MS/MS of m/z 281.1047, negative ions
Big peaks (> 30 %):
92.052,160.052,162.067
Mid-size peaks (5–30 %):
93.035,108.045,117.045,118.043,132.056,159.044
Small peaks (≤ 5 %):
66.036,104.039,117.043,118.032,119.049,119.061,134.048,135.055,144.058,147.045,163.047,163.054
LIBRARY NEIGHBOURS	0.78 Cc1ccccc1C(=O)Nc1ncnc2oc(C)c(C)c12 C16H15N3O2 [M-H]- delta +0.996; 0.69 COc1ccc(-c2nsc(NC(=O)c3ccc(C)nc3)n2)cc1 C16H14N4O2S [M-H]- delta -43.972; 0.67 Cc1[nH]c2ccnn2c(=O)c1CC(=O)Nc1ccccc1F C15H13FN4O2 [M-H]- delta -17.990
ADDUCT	[M-H]-
FORMULA	C15H14N4O2
FRAGMENTS	162.067 C8H8N3O-, 160.052 C8H6N3O-, 132.056 C7H6N3-, 108.045 C6H6NO-, 92.052 C6H6N-
NAME	N-{5,6-dimethylfuro[2,3-d]pyrimidin-4-yl}-2-methylpyridine-3-carboxamide
SMILES	Cc1ncccc1C(=O)Nc1ncnc2oc(C)c(C)c12
INSTRUMENT	Bruker timsTOF Pro 2
COLLISION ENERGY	60 eV
CCS	166.0
